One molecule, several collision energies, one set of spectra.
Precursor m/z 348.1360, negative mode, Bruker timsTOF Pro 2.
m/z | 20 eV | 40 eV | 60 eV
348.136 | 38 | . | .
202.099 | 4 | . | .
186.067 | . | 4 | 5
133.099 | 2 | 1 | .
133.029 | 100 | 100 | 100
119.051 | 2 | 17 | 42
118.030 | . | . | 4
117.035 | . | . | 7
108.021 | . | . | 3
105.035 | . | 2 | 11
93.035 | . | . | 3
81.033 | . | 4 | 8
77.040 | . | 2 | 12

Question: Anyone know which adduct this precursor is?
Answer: [M-H]-
Question: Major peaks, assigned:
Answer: 133.029 C8H5O2-; 119.051 C8H7O-; 105.035 C7H5O-; 77.040 C6H5-
Question: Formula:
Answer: C20H19N3O3
Question: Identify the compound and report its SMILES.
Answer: COc1ccc(Cn2nccc2NC(=O)C2COc3ccccc32)cc1
Question: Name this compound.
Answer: N-{1-[(4-methoxyphenyl)methyl]-1H-pyrazol-5-yl}-2,3-dihydro-1-benzofuran-3-carboxamide
